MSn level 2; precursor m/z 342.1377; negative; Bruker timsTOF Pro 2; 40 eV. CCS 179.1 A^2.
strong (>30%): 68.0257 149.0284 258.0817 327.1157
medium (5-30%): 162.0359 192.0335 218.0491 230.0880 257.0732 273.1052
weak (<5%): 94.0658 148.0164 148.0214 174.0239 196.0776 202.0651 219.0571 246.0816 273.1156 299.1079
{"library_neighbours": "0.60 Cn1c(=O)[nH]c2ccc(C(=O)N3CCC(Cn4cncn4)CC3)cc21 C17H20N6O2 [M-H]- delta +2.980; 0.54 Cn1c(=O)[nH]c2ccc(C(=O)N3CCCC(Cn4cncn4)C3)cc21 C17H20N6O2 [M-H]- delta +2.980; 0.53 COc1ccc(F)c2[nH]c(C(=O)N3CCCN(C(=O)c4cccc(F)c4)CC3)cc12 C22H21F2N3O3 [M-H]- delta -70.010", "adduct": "[M-H]-", "formula": "C17H18FN5O2", "precursor_ion": "C17H17FN5O2-", "fragments": "327.1157 C16H14FN5O2-, 258.0817 C12H9FN5O-, 257.0732 C14H10FN2O2-, 162.0359 C9H5FNO-, 68.0257 C2H2N3-", "rdbe": "11", "smiles": "COc1ccc(F)c2[nH]c(C(=O)N3CCCC3Cn3ccnn3)cc12"}
